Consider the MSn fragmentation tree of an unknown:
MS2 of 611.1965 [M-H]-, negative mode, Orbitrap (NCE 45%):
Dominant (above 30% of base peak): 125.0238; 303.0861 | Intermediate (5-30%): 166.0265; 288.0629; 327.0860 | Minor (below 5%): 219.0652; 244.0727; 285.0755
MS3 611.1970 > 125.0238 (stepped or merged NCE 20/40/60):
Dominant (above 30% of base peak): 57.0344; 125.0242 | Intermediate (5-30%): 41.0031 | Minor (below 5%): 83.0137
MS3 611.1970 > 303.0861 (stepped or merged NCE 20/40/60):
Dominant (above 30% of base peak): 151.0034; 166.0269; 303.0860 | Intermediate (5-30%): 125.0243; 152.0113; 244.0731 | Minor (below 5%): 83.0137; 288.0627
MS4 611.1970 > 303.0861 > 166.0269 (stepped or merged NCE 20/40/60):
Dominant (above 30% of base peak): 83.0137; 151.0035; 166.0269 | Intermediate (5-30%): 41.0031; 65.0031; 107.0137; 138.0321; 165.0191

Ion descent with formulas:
C28H35O15- -(C22H30O12)-> C6H5O3-
C28H35O15- -(C12H20O9)-> C16H15O6- -(C8H9O2)-> C8H6O4-
{"formula": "C28H36O15", "class": "Flavonoids / Flavonoid glycosides", "smiles": "c1(O)cc(OC2OC(CO)C(O)C(O)C2OC2OC(C)C(O)C(O)C2O)cc(O)c1C(=O)CCc1ccc(OC)c(O)c1", "name": "neohesperidin dihydrochalcone", "reported_from": "Vicia faba, Citrus reticulata, Citrus deliciosa"}
